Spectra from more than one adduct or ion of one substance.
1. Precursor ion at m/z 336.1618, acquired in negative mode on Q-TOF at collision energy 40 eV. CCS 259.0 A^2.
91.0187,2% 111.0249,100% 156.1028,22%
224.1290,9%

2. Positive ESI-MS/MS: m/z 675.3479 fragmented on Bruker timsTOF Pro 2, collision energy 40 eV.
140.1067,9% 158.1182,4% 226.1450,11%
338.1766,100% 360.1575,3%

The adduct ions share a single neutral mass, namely 337.1691 from 336.1618 as [M-H]-, 337.1703 from 675.3479 as [2M+H]+.
Molecular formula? C18H24FNO4. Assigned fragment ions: from the [M-H]- precursor, 224.1290 C12H18NO3-, 156.1028 C8H14NO2-, 111.0249 C6H4FO-. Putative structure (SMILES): O=C(O)CCC1CCCN(C(=O)CCCOc2ccccc2F)C1. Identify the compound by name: 3-{1-[4-(2-fluorophenoxy)butanoyl]piperidin-3-yl}propanoic acid.
